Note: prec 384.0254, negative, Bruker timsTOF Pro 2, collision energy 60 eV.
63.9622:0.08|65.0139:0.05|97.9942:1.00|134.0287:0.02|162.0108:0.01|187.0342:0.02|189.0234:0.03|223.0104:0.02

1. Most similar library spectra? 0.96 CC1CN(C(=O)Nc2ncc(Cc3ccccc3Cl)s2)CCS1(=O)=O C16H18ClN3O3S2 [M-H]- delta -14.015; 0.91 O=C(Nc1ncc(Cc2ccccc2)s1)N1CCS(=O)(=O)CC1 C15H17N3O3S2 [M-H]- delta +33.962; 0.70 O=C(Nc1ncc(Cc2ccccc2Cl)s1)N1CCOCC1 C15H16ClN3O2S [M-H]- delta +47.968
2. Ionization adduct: [M-H]-
3. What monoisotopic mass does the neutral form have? 385.0322
4. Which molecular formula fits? C15H16ClN3O3S2
5. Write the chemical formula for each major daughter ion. 97.9942 C3H2N2S-, 65.0139 C3HN2-, 63.9622 O2S-
6. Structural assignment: C(c1cnc(NC(=O)N2CCS(=O)(=O)CC2)s1)c1ccccc1Cl
